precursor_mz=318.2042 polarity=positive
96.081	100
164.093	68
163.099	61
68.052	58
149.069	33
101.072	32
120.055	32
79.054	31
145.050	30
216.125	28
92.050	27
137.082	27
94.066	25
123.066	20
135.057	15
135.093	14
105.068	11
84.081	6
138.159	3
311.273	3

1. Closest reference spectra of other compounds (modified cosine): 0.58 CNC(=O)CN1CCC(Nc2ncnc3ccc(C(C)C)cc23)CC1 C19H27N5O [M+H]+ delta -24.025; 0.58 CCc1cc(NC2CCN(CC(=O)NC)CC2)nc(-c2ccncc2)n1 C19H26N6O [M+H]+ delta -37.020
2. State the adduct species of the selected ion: [M+H]+
3. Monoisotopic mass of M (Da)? 317.1964
4. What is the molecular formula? C15H23N7O
5. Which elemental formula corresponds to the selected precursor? C15H24N7O+
6. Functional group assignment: amide; tertiary amine; piperidine; pyrimidine
7. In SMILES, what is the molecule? CCc1cc(NC2CCN(CC(=O)NC)CC2)n2ncnc2n1
8. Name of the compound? 2-[4-({5-ethyl-[1,2,4]triazolo[1,5-a]pyrimidin-7-yl}amino)piperidin-1-yl]-N-methylacetamide
9. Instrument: Bruker timsTOF Pro 2
10. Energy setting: 60 eV
11. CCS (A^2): 189.0
